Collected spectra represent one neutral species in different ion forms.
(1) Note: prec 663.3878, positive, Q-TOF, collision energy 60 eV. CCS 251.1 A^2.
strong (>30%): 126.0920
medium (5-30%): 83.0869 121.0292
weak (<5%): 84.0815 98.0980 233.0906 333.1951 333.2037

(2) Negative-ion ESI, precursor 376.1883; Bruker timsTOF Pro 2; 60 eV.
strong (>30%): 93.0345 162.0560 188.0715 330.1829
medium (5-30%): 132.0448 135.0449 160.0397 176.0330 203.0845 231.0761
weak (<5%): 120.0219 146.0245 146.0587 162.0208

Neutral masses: 331.1903 from 663.3878 as [2M+H]+, 331.1901 from 376.1883 as [M+HCOO]-.
Question: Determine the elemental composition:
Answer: C18H25N3O3
Question: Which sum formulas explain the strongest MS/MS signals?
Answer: from the [M+HCOO]- precursor, 330.1829 C18H24N3O3-, 188.0715 C11H10NO2-, 162.0560 C9H8NO2-, 135.0449 C8H7O2-, 93.0345 C6H5O-
Question: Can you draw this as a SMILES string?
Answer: CC1CCN(C(=O)N2CCN(C(=O)c3cccc(O)c3)CC2)CC1
Question: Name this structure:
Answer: 3-[4-(4-methylpiperidine-1-carbonyl)piperazine-1-carbonyl]phenol
